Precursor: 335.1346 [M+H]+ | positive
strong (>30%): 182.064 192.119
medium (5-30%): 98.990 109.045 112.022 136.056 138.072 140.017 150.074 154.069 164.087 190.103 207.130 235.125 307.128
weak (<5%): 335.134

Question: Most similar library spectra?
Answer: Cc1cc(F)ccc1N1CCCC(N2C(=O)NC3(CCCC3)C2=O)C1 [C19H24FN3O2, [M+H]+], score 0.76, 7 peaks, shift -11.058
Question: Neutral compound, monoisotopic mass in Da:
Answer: 334.1264
Question: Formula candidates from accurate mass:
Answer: C11H22F3N2O4P (+1.2 ppm), C16H19FN4OS (+2.9 ppm), C14H21F2N2O3P (+4.6 ppm), C11H19F5N4S (+6.8 ppm), C10H24FN2O7P (-9.6 ppm); 62 CHNOPSFCl formulas within 10 ppm
Question: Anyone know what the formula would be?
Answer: C16H19FN4OS
Question: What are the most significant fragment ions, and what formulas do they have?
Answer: 192.119 C12H15FN+; 164.087 C10H11FN+; 138.072 C8H9FN+; 136.056 C8H7FN+; 109.045 C7H6F+
Question: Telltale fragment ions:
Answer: 109.045 = fluorobenzyl
Question: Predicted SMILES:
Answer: Cc1ccc(F)c(N2CCCC(NC(=O)c3snnc3C)C2)c1
Question: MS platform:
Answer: Bruker timsTOF Pro 2
Question: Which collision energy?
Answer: stepped 20/40/60 eV
Question: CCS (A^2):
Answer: 185.9
